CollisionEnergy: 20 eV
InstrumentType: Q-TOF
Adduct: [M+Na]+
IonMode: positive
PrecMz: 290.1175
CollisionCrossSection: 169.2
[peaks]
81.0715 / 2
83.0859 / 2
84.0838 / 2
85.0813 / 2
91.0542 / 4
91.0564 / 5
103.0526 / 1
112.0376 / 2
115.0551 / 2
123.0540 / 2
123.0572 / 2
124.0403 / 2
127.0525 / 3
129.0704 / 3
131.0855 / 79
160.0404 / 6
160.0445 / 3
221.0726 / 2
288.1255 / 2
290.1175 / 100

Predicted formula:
C14H21NO2S
What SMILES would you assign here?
CCCCS(=O)(=O)NC(c1ccccc1)C1CC1
